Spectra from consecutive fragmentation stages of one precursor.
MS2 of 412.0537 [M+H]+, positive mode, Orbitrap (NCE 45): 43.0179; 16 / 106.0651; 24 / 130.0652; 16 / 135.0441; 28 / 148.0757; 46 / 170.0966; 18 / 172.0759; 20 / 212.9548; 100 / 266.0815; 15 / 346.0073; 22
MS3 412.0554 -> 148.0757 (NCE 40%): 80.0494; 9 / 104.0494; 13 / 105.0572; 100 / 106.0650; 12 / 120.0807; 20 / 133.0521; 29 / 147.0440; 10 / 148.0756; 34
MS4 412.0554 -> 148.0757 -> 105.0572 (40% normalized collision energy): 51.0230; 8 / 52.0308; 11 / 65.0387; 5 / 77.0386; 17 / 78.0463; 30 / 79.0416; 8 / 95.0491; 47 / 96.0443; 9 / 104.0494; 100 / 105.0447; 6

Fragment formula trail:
C21H19BrNO3+ -(C12H9BrO2)-> C9H10NO+ -(C2H3O)-> C7H7N+
Which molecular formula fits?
C21H18BrNO3
Proposed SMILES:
c1c(Br)c(C2Nc3ccc(C(C)=O)cc3C3C=CCC32)cc2c1OCO2
What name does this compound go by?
GPR30 Agonist, G-1
